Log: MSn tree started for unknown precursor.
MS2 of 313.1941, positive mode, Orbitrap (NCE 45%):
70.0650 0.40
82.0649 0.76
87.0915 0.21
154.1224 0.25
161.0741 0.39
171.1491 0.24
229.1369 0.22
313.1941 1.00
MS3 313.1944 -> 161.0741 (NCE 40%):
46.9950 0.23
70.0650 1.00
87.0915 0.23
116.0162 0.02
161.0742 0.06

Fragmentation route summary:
C16H29N2O2S+ -(C10H16O)-> C6H13N2OS+
State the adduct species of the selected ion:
[M+H]+
Formula:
C16H28N2O2S
Proposed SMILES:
O=C(CSC1CCCC1)NC1CCN(C2CCOCC2)C1
